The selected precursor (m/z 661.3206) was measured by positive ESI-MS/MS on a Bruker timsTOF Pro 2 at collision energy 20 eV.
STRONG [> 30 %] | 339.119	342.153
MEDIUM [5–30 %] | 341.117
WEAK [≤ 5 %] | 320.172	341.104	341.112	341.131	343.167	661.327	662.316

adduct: [2M+H]+
neutral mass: 330.1580
formula: C18H22N2O4
rdbe: 9
